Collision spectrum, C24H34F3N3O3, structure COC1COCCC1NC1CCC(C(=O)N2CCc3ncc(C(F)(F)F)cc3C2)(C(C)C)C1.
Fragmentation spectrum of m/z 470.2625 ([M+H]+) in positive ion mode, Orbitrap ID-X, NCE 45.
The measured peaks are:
67.0540 8 C5H7+
82.0649 24 C5H8N+
83.0489 59 C5H7O+
85.0645 22 C5H9O+
100.0754 41 C5H10NO+
109.1010 62 C8H13+
154.1225 41 C9H16NO+
178.1588 11 C12H20N+
190.1592 93 C13H20N+
203.0791 9 C9H10F3N2+
206.1543 36 C13H20NO+
208.1699 100 C13H22NO+
218.1543 56 C14H20NO+
229.0582 9 C10H8F3N2O+
236.1651 34 C14H22NO2+
240.1962 8 C14H26NO2+
268.1915 67 C15H26NO3+
